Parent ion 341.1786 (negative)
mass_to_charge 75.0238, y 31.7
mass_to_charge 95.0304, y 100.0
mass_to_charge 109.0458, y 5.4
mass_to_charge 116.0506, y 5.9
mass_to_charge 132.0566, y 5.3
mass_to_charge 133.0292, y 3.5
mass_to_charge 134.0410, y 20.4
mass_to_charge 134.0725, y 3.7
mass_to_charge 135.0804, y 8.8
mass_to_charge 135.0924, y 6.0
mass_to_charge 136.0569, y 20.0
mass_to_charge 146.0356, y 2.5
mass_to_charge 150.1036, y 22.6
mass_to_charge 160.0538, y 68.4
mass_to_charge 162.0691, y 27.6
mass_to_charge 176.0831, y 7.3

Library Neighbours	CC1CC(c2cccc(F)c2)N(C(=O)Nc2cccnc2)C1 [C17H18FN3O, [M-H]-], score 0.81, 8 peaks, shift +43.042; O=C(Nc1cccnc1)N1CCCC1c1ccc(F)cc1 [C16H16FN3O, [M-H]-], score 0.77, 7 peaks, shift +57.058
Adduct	[M-H]-
Neutral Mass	342.1856
Candidate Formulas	C13H31ClN4O2S (+0.7 ppm), C19H23FN4O (+0.8 ppm), C10H26N6O7 (-1.2 ppm), C14H30O9 (-9.1 ppm), C17H33Cl2FO (-9.9 ppm); 43 CHNOPSFCl formulas within 10 ppm
Formula	C19H23FN4O
Smiles	CC(C)(C)c1ncc(NC(=O)N2CCCC2c2cccc(F)c2)cn1
Instrument	Bruker timsTOF Pro 2
Collision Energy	60 eV
Ccs	193.6
